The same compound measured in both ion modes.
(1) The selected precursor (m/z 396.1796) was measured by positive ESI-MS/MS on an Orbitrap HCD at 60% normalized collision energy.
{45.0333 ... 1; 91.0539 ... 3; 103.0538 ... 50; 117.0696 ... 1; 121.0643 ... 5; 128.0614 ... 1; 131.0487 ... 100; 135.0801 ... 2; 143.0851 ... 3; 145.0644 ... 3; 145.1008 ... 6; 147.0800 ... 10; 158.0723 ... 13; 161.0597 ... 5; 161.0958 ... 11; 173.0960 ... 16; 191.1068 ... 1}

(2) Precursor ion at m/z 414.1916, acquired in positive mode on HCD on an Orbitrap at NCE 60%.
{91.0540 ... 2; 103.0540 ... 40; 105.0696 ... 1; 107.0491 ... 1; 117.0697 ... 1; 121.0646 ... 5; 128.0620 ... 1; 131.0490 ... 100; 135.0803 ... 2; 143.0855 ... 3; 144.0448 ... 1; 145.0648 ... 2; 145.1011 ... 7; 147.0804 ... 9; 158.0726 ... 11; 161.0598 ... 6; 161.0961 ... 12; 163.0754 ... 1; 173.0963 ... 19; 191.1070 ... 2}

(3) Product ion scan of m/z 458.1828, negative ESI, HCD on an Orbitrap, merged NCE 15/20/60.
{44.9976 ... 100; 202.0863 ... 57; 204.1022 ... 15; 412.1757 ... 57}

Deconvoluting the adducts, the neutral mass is 413.1829 from 396.1796 as [M+H-H2O]+; 413.1843 from 414.1916 as [M+H]+; 413.1846 from 458.1828 as [M+HCOO]-.
Formula	C23H27NO6
Fragments	from the [M+H]+ precursor, 173.0963 C12H13O+; 161.0961 C11H13O+; 158.0726 C11H10O+; 131.0490 C9H7O+; 103.0540 C8H7+
Smiles	COc1ccccc1C1(C(=O)NCCC(O)c2ccc3c(c2)OCO3)CCOCC1
